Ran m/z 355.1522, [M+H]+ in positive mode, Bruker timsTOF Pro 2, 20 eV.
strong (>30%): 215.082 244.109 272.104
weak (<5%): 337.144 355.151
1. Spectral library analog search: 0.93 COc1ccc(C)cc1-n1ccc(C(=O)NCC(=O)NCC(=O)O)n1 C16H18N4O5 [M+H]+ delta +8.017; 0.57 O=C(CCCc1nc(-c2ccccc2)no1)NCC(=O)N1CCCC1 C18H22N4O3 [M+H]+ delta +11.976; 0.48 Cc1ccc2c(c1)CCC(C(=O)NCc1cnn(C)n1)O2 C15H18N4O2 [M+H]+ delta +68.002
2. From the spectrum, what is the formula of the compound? C17H18N6O3
3. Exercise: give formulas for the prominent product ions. 272.104 C14H14N3O3+, 244.109 C13H14N3O2+, 215.082 C12H11N2O2+
4. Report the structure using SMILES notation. COc1ccc(C)cc1-n1ccc(C(=O)NCC(=O)Nc2cn[nH]c2)n1
